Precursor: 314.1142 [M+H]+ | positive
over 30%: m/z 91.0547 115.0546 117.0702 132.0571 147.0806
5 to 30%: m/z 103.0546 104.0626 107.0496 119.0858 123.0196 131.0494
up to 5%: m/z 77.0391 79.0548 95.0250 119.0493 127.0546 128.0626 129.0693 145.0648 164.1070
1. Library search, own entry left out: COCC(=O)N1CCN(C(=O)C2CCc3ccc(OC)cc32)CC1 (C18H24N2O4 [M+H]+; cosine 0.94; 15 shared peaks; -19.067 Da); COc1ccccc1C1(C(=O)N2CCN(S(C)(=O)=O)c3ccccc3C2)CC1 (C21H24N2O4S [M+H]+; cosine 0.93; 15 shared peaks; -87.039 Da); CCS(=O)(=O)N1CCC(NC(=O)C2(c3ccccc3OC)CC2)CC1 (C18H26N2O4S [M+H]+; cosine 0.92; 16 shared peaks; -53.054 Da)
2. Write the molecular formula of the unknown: C16H15N3O4
3. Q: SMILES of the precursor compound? COc1ccc(C2(NC(=O)c3cnc(C(=O)O)cn3)CC2)cc1
4. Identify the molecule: 5-{[1-(4-methoxyphenyl)cyclopropyl]carbamoyl}pyrazine-2-carboxylic acid
5. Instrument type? Bruker timsTOF Pro 2
6. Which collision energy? 40 eV
7. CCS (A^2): 175.7
